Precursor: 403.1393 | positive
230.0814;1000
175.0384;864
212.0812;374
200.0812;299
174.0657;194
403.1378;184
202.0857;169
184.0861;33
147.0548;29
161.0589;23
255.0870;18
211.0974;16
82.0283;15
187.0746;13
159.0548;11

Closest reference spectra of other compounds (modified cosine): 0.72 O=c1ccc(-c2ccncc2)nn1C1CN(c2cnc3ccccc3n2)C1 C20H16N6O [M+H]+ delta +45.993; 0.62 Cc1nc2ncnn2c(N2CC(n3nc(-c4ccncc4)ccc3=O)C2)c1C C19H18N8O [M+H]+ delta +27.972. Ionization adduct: [M+H]+. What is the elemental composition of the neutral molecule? C22H18N4O4. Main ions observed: 230.0814 C13H12NO3+, 212.0812 C12H10N3O+, 202.0857 C12H12NO2+, 200.0812 C11H10N3O+, 184.0861 C11H10N3+, 175.0384 C10H7O3+, 174.0657 C9H8N3O+. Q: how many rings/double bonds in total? 16. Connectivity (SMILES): COc1cccc2cc(C(=O)N3CC(n4nc(-c5ccncc5)ccc4=O)C3)oc12. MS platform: Orbitrap ID-X. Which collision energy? NCE 30%.
